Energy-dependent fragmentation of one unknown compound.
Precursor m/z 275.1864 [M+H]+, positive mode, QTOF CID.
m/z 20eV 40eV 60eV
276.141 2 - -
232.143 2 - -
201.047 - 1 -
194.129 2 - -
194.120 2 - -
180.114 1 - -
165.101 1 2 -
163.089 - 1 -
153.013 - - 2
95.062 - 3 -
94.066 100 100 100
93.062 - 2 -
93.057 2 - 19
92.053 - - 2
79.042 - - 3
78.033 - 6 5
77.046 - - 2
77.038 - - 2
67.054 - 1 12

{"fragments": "94.066 C6H8N+, 93.057 C6H7N+, 67.054 C5H7+", "formula": "C15H22N4O", "smiles": "Cn1ccc(CNC2CCCOC2c2nccn2C)c1"}
